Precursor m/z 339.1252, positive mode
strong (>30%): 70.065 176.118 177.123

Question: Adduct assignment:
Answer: [M+Na]+
Question: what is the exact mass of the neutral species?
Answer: 316.1358
Question: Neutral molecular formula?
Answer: C16H20N4OS
Question: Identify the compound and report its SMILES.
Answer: c1cccc(Nc2nc(CN(C)C3CCN(C)C3=O)cs2)c1
Question: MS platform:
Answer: Orbitrap ID-X
Question: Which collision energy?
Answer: NCE 45
